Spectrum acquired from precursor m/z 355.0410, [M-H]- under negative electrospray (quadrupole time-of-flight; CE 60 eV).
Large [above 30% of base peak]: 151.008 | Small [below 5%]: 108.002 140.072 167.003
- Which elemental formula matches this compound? C14H13FN2O6S
- Identify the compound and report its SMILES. O=C(O)C1CC2CCC1N2S(=O)(=O)c1cc2oc(=O)[nH]c2cc1F
